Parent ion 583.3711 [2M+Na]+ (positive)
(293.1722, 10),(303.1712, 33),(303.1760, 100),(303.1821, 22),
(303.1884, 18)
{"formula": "C14H24N4O2", "instrument": "Bruker timsTOF Pro 2", "collision_energy": "40 eV", "ccs": "255.2"}
